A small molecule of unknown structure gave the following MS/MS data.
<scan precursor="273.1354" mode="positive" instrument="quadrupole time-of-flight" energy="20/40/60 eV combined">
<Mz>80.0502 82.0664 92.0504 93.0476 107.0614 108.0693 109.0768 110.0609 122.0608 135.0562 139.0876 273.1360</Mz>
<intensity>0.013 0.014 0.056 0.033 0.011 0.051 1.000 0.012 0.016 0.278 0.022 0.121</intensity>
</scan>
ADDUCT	[M+H]+
NEUTRAL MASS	272.1273
PRECURSOR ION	C14H17N4O2+
FORMULA	C14H16N4O2
NAME	3-[(2-methoxypyridin-3-yl)methyl]-1-(3-methylpyridin-4-yl)urea
SMILES	COc1ncccc1CNC(=O)Nc1ccncc1C
